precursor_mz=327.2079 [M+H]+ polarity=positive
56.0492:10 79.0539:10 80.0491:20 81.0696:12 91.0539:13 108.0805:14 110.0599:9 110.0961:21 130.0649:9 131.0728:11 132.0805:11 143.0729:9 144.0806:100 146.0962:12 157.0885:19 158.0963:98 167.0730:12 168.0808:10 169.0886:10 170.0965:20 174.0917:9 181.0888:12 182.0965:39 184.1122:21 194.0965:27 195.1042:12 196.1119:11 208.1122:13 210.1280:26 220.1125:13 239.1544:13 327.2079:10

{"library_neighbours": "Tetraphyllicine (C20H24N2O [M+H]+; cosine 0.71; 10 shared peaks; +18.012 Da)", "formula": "C20H26N2O2", "fragments": "182.0965 C13H12N+, 158.0963 C11H12N+, 144.0806 C10H10N+", "smiles": "CCC1C2CC3C4N(C)c5ccccc5C45CC(C2C5O)N3C1O", "name": "(+)-Ajmaline", "instrument": "Orbitrap ID-X", "collision_energy": "NCE 60"}
